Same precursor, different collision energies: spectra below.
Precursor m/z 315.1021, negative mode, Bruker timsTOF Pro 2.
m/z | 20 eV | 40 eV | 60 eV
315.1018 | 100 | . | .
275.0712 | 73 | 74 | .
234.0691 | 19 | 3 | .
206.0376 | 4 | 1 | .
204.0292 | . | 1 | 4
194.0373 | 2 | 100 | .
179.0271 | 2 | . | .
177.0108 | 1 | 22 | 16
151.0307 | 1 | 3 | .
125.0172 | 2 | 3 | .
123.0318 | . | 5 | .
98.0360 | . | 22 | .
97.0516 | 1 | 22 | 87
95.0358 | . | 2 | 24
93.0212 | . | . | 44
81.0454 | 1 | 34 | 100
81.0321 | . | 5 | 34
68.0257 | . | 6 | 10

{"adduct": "[M-H]-", "formula": "C16H17ClN4O", "smiles": "O=C(NCc1nncn1C1CC1)C1CC1c1cccc(Cl)c1"}
